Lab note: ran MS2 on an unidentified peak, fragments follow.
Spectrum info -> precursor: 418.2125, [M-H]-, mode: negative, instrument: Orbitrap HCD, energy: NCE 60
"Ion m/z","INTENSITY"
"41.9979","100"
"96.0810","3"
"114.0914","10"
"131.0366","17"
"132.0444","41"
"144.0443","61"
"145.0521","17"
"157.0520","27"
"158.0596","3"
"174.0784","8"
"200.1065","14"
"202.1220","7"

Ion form [M-H]-; neutral M computed as 418.2125 + 1.0073 = 419.2198.
For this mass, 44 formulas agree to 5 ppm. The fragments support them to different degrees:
C19H30N7O2P -0.2 ppm, 100%
C20H29F4N3O2 +0.4 ppm, 100%
C25H29N3O3 -2.7 ppm, 100%
C21H25N9O +3.7 ppm, 100%
The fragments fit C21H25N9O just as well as C25H29N3O3, but the true formula is C25H29N3O3 (-2.7 ppm, RDBE 13).
Interpretation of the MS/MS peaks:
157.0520 C10H7NO-, loss of C15H21N2O2
145.0521 C9H7NO-, loss of C16H21N2O2
144.0443 C9H6NO-, loss of C16H22N2O2
132.0444 C8H6NO-, loss of C17H22N2O2
41.9979 CNO-, loss of C24H28N2O2; cyanate
Parts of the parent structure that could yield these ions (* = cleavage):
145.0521 *c1c[nH]c2ccc(OC)cc12
144.0443 *c1c[nH]c2ccc(OC)cc12
132.0444 *N1Cc2ccccc2C1=O
Assigned: EiM08-27871 / C25H29N3O3 / COc1ccc2[nH]cc(CCNC(=O)C(CC(C)C)N3Cc4ccccc4C3=O)c2c1
